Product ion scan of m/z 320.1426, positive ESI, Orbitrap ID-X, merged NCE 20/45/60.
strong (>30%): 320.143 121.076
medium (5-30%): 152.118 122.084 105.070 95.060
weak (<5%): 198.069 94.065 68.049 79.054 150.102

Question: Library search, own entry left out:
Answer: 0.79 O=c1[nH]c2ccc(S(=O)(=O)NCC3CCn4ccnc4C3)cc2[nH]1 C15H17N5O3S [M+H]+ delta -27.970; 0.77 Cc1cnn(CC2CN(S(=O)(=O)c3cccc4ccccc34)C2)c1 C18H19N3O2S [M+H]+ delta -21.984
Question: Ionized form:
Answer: [M+H]+
Question: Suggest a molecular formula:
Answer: C16H21N3O2S
Question: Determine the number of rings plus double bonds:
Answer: 8
Question: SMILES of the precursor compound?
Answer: Cc1cnn(CC2CN(S(=O)(=O)CCc3ccccc3)C2)c1
Question: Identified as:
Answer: 4-methyl-1-{[1-(2-phenylethanesulfonyl)azetidin-3-yl]methyl}-1H-pyrazole
